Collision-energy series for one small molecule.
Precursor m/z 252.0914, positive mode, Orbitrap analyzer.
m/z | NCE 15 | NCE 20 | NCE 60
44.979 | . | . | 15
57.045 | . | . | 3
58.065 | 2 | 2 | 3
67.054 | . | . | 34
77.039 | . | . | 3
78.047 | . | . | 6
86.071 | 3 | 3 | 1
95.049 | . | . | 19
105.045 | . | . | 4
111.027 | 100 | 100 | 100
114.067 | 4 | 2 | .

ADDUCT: [M+H]+
FORMULA: C10H13N5OS
SMILES: CC(c1cccs1)N(C)C(=O)Cn1cnnn1
